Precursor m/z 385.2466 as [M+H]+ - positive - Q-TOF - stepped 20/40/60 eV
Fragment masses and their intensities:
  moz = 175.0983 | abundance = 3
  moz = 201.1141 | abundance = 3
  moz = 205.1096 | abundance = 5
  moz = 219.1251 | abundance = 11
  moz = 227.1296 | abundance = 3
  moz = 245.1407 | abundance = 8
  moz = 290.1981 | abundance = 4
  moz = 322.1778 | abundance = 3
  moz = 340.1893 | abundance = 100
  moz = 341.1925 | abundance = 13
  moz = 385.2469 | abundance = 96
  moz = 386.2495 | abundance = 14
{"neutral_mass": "384.2386", "precursor_ion": "C19H29N8O+", "neutral_losses": "C2H7N (dimethylamine or ethylamine) to 340.1893", "formula": "C19H28N8O", "smiles": "CN(C)CC1CC(O)CN1c1cc(N2CCN(c3ccnnc3)CC2)ncn1"}
